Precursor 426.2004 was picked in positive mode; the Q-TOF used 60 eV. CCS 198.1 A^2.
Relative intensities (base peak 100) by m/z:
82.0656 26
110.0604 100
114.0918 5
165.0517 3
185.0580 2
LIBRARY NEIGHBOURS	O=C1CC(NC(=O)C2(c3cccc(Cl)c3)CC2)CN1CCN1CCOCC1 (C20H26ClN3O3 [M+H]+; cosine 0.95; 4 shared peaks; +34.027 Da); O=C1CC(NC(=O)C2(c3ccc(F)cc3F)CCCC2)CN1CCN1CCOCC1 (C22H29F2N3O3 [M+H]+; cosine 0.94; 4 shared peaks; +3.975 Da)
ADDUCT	[M+H]+
FORMULA	C21H26F3N3O3
PRECURSOR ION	C21H27F3N3O3+
FRAGMENTS	114.0918 C6H12NO+, 110.0604 C6H8NO+, 82.0656 C5H8N+
SMILES	O=C1CC(NC(=O)C2(c3cccc(C(F)(F)F)c3)CC2)CN1CCN1CCOCC1
